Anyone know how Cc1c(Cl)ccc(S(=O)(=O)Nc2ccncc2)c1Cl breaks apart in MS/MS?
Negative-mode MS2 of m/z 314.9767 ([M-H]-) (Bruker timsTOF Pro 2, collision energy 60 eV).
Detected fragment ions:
[93.046,100]
[92.038,75]
[91.033,12]
[179.062,12]
[91.030,9]
